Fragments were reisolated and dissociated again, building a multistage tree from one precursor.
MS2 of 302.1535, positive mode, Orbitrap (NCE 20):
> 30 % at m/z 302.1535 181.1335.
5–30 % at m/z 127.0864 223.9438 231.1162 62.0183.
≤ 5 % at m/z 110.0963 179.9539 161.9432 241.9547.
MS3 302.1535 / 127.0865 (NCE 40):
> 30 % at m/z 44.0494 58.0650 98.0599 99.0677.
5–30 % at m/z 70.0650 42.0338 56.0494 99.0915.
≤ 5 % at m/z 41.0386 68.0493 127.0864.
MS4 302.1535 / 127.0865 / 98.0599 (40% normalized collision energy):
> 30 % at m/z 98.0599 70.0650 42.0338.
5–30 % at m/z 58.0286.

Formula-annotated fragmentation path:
C13H24N3O3S+, minus C7H13NO2S gives C6H11N2O+, minus CH3N gives C5H8NO+
1. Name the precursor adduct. [M+H]+
2. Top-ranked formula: C13H23N3O3S
3. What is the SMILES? CN1CCC(N2CCC(NS(=O)(=O)C3CC3)CC2)C1=O
